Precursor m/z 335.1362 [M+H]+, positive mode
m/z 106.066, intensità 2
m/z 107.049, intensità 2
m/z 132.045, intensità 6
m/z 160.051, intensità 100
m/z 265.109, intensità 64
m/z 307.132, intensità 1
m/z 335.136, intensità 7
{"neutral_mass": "334.1291", "formula": "C16H14N8O", "fragments": "265.109 C15H13N4O+, 160.051 C8H6N3O+, 132.045 C8H6NO+", "groups": "amide; benzene ring", "smiles": "Cn1nnc2cc(C(=O)Nc3ccc(Cc4nnn[nH]4)cc3)ccc21", "instrument": "Bruker timsTOF Pro 2", "collision_energy": "20 eV", "ccs": "173.4"}
